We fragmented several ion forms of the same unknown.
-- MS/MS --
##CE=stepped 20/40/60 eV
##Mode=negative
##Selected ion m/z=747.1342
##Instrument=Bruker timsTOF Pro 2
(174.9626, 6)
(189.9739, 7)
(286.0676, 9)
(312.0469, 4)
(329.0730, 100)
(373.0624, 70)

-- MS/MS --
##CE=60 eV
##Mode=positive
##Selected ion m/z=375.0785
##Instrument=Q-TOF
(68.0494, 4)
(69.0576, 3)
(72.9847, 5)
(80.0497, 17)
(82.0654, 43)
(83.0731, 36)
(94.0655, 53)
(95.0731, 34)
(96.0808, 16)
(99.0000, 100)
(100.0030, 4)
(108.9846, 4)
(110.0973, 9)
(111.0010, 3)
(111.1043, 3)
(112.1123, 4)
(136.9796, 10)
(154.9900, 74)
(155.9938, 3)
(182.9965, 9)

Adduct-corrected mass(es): 374.0707 from 747.1342 as [2M-H]-; 374.0712 from 375.0785 as [M+H]+.
1. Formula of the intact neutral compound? C15H19ClN2O5S
2. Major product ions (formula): from the [2M-H]- precursor, 329.0730 C14H18ClN2O3S-; 312.0469 C14H15ClNO3S-; 286.0676 C13H17ClNO2S-; 174.9626 C6H4ClO2S-
3. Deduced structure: NC(=O)CC1CCCN(S(=O)(=O)c2ccc(C(=O)O)c(Cl)c2)CC1
4. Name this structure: 4-{[4-(carbamoylmethyl)azepan-1-yl]sulfonyl}-2-chlorobenzoic acid
